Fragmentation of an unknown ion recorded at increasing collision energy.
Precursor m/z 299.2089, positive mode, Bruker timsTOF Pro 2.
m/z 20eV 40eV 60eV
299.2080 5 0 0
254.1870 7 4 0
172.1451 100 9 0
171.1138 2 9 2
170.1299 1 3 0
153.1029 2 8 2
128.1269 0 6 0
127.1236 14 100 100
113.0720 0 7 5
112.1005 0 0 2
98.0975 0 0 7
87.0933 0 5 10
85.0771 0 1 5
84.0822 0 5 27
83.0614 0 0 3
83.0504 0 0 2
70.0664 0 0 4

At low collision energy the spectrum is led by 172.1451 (C8H18N3O+); at high energy, 127.1236 (C7H15N2+) takes over.
Identify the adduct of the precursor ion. [M+H]+
Empirical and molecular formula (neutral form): C14H26N4O3
Any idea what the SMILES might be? CC(C)(C(N)=O)N1CCN(C(=O)NCC2CCCO2)CC1
